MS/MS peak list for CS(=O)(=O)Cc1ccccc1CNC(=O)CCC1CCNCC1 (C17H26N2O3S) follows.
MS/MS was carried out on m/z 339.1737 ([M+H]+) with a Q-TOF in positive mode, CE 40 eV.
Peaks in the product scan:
{140.1076 / 999; 119.0497 / 847; 183.0480 / 733; 122.0969 / 453; 200.0748 / 140; 95.0861 / 102; 120.0814 / 94; 93.0705 / 90}
Collision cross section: 171.7
